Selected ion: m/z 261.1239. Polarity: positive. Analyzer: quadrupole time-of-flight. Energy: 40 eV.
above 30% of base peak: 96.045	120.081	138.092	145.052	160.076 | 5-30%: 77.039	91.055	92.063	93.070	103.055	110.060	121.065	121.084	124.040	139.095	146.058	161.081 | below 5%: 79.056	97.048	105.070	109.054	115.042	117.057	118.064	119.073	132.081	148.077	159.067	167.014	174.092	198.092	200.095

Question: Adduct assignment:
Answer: [M+H]+
Question: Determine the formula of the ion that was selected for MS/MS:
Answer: C14H17N2O3+
Question: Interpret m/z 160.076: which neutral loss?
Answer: C4H7NO2
Question: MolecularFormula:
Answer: C14H16N2O3
Question: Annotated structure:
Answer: CCc1ccc(O)c(NC(=O)Cc2cc(C)on2)c1
